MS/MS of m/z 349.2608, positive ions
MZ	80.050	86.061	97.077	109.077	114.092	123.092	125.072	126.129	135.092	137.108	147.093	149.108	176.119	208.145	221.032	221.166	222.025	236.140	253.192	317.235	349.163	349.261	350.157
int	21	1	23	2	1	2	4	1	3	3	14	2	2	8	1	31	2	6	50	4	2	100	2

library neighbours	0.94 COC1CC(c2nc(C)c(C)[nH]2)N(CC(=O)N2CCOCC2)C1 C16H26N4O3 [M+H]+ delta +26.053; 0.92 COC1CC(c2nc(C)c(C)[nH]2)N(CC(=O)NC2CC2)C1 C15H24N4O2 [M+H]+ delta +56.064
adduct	[M+H]+
formula	C19H32N4O2
fragments	253.192 C14H25N2O2+; 221.166 C13H21N2O+; 147.093 C9H11N2+; 97.077 C5H9N2+; 80.050 C5H6N+
groups	amide; methoxy; tertiary amine; pyrrolidine; imidazole
smiles	COC1CC(c2nc(C)c(C)[nH]2)N(CC(=O)NCC2CCCCC2)C1
instrument	Bruker timsTOF Pro 2
collision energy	stepped 20/40/60 eV
ccs	192.3
